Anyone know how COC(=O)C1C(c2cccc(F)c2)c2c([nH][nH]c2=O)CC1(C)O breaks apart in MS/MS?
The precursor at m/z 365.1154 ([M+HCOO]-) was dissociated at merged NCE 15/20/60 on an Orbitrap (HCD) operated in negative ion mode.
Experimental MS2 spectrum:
97.040 = 57 C4H5N2O-
139.051 = 100
319.110 = 91 C16H16FN2O4-
